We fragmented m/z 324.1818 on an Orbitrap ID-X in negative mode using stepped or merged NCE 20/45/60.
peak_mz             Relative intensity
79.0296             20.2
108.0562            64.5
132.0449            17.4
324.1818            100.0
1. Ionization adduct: [M-H]-
2. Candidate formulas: C13H23F4N5 (+0.4 ppm), C18H31NS2 (-2.2 ppm), C18H23N5O (-3.6 ppm), C11H28N5O4P (+3.6 ppm), C10H25ClFN9 (-4.5 ppm); 11 CHNOPSFCl formulas within 5 ppm
3. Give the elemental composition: C18H23N5O
4. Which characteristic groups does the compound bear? urea; benzene ring; piperidine; pyrimidine
5. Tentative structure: Cc1ccccc1NC(=O)N1CCC(N(C)c2ccncn2)CC1
